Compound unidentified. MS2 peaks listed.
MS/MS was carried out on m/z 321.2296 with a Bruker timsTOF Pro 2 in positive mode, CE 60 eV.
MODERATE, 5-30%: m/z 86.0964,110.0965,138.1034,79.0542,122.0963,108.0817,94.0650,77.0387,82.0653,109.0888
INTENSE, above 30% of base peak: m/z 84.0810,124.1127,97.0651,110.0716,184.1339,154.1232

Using [M+H]+, the arithmetic 321.2296 - 1.0073 gives 320.2223 Da for M.
Of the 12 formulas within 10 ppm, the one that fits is C17H28N4O2 (+3.4 ppm, RDBE 6).
Breaking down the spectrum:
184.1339 C10H18NO2+, loss of C7H11N3
154.1232 C9H16NO+, loss of C8H13N3O
124.1127 C8H14N+, loss of C9H15N3O2
110.0716 C5H8N3+, loss of C12H21NO2
97.0651 C6H9O+, loss of C11H20N4O
86.0964 C5H12N+, loss of C12H17N3O2
84.0810 C5H10N+, loss of C12H19N3O2
Structural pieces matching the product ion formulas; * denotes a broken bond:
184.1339 *CN1CC(C)OC2(CCOCC2)C1
97.0651 *CC1(*)CCOCC1
With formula C17H28N4O2, the structure that explains the spectrum is CC1CN(Cc2nnc(C3CCC3)n2C)CC2(CCOCC2)O1.
